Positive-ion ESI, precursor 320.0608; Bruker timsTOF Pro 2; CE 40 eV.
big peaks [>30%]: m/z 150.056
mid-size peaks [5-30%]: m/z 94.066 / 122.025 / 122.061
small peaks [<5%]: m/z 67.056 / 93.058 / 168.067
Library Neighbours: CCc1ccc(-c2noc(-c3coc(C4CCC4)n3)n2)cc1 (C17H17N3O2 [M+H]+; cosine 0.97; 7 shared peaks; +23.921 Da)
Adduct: [M+H]+
Neutral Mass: 319.0524
Formula: C15H11ClFN3O2
Smiles: Fc1ccc(-c2noc(-c3coc(C4CCC4)n3)n2)c(Cl)c1
